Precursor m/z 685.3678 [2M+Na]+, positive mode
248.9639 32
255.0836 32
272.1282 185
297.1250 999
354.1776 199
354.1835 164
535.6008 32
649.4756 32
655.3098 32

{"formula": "C18H25N3O3", "precursor_ion": "C36H50N6NaO6+", "rdbe": "8", "smiles": "CC1COC(c2ccccc2)C(C)N1CC(=O)NC(=O)NC1CC1", "name": "3-cyclopropyl-1-[2-(3,5-dimethyl-2-phenylmorpholin-4-yl)acetyl]urea", "instrument": "Bruker timsTOF Pro 2", "collision_energy": "40 eV", "ccs": "280.6"}
